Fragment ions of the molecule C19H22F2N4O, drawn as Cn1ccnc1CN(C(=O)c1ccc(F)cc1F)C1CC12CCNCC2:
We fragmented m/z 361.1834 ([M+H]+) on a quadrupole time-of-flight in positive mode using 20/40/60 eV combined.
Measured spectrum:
abundant (> 30 %): 361.184 141.015 95.061
less abundant (5–30 %): 279.131 252.095 113.020
low abundance (≤ 5 %): 122.097 110.097
